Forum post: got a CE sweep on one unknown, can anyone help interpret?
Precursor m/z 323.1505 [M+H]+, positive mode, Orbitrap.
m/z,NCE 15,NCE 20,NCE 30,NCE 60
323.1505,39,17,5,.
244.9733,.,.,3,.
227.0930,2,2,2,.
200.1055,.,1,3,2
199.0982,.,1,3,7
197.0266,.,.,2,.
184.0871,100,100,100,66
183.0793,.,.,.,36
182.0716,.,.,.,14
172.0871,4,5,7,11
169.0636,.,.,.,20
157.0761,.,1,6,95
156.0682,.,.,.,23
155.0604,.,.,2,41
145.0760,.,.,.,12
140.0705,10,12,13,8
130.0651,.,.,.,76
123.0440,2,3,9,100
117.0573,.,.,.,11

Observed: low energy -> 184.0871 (C11H10N3+) base peak; high energy -> 123.0440 (C7H7O2+) base peak.
Which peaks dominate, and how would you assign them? 184.0871 C11H10N3+, 182.0716 C11H8N3+, 172.0871 C10H10N3+, 157.0761 C10H9N2+, 156.0682 C10H8N2+, 155.0604 C10H7N2+, 145.0760 C9H9N2+, 140.0705 C7H10NO2+
Assigned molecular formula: C18H18N4O2
Translate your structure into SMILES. Cc1cc(C(=O)N2CCc3[nH]cnc3C2c2cccnc2)oc1C
